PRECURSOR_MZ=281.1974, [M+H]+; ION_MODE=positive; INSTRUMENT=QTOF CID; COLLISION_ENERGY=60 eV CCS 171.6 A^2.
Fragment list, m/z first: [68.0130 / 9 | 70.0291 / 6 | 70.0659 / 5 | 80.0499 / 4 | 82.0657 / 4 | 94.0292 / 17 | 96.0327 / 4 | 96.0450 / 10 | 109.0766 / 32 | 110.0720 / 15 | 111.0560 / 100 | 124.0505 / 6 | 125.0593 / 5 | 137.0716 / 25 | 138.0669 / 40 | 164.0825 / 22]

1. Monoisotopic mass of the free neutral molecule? 280.1899
2. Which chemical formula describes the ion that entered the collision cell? C14H25N4O2+
3. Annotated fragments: 164.0825 C8H10N3O+, 138.0669 C6H8N3O+, 137.0716 C7H9N2O+, 111.0560 C5H7N2O+, 110.0720 C5H8N3+, 109.0766 C6H9N2+, 94.0292 C5H4NO+, 70.0291 C3H4NO+
4. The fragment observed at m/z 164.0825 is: C8H10N3O+
5. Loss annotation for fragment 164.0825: C6H15NO
6. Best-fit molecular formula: C14H24N4O2
7. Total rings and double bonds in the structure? 5
8. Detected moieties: alcohol; tertiary amine; piperazine; pyrimidine
9. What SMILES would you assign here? C1CN(c2cc(OCC)ncn2)CCN1C(CC)CO
10. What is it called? 2-[4-(6-ethoxypyrimidin-4-yl)piperazin-1-yl]butan-1-ol
